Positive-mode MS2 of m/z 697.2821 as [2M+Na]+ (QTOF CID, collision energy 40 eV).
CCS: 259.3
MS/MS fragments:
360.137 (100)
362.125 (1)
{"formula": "C16H23N3O3S", "precursor_ion": "C32H46N6NaO6S2+", "rdbe": "7"}
